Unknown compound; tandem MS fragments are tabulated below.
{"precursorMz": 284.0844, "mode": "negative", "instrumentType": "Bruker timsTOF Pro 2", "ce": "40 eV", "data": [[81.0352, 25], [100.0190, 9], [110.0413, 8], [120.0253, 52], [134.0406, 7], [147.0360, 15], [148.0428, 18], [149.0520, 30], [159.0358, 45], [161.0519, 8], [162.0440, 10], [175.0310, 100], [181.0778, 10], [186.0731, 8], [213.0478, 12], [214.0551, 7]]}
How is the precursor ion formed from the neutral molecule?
[M-H]-
Which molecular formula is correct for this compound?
C15H12FN3O2
Structure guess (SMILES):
Fc1ccccc1-n1cc(NC(=O)c2ccoc2C)cn1
